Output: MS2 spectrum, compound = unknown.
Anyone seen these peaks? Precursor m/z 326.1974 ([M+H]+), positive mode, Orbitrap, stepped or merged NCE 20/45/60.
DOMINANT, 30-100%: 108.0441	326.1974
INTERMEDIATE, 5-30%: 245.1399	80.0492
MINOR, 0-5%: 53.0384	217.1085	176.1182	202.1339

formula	C18H23N5O
smiles	Cn1cccc1C(=O)N1CCN(c2cc3c(nn2)CCCC3)CC1
